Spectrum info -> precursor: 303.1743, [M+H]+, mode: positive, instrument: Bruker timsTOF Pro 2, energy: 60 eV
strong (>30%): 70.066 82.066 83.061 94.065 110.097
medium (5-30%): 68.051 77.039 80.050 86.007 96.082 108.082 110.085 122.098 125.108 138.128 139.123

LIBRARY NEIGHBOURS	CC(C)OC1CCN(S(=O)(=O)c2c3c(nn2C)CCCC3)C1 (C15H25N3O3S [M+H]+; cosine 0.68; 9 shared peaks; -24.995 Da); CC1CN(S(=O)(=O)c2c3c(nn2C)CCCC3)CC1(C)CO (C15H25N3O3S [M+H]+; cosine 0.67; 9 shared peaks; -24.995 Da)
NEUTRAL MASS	302.1664
FORMULA	C14H26N2O3S
PRECURSOR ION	C14H27N2O3S+
FRAGMENTS	110.097 C7H12N+, 94.065 C6H8N+, 83.061 C4H7N2+, 82.066 C5H8N+, 70.066 C4H8N+
DIAGNOSTIC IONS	70.066 = pyrrolinium (proline/pyrrolidine immonium)
SMILES	COCC1(S(=O)(=O)NC2CCN(C3CCCC3)C2)CC1
